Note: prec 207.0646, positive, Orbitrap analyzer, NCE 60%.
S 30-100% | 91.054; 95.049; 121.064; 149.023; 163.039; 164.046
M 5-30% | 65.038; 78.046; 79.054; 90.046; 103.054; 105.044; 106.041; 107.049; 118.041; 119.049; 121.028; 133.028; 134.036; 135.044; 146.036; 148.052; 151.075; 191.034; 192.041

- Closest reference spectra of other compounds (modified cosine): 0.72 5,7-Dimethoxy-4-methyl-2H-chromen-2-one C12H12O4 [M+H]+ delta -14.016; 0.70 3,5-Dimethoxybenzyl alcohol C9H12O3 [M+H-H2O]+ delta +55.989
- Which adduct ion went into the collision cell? [M+H]+
- Anyone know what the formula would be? C11H10O4
- What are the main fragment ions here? 164.046 C9H8O3+; 163.039 C9H7O3+; 149.023 C8H5O3+
- Likely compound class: Phenylpropanoids and polyketides > Coumarins and derivatives
- Annotated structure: COc1cc(OC)c2ccc(=O)oc2c1
- What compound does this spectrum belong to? citropten
